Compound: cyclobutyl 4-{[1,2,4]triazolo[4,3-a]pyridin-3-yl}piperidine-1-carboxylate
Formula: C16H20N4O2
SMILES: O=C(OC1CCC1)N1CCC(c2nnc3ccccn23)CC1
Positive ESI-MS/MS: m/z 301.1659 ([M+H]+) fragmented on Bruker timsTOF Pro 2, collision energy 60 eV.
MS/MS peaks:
158.0720:100 93.0455:93 120.0566:40 95.0607:31 186.1034:29 203.1299:28 82.0661:28 109.0765:21 78.0349:21 170.0720:16 172.0874:15 148.0877:15 80.0504:14 107.0611:13 146.0724:13 157.0638:12
